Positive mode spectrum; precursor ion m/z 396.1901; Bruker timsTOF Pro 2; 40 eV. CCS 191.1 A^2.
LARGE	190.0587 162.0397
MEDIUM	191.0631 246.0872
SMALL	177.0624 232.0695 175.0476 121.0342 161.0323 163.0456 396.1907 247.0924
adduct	[M+Na]+
precursor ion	C20H27N3NaO4+
formula	C20H27N3O4
rdbe	9
groups	amide, benzene ring
smiles	Cc1cc(NC(=O)CN(C)C(=O)C(C)Oc2ccc(C(C)(C)C)cc2)no1
